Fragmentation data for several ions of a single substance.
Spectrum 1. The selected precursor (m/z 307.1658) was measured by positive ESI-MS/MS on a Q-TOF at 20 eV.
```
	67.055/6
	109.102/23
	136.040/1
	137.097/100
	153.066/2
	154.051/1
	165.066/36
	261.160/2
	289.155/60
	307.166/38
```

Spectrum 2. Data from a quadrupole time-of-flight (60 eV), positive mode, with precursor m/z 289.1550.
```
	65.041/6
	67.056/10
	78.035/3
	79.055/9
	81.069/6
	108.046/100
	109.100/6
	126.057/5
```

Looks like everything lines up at 306.1585 from 307.1658 as [M+H]+; 306.1583 from 289.1550 as [M+H-H2O]+ neutral.
- Candidate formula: C16H22N2O4
- Which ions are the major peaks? from the [M+H]+ precursor, 289.155 C16H21N2O3+; 165.066 C8H9N2O2+; 137.097 C9H13O+; 109.102 C8H13+; 67.055 C5H7+
- Annotation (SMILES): OC(=O)C(CNC(=O)c1cc(OC)ccn1)C1CCCCC1
- So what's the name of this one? 2-cyclohexyl-3-[(4-methoxypyridin-2-yl)formamido]propanoic acid
